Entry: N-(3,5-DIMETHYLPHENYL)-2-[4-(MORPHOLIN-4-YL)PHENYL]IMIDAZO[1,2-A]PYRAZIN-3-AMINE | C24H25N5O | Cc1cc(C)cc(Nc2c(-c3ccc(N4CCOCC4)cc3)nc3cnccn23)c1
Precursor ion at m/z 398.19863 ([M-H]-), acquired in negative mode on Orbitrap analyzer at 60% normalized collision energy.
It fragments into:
Peak mz rel_int annotation
1 398.19882 230
2 354.16940 378 C22H20N5-
3 352.15414 933 C22H18N5-
4 340.15424 260 C21H18N5-
5 327.14633 507 C20H17N5-
6 248.09229 999 C14H10N5-
7 222.07693 905 C12H8N5-
8 221.08138 388 C13H9N4-
9 105.03257 223
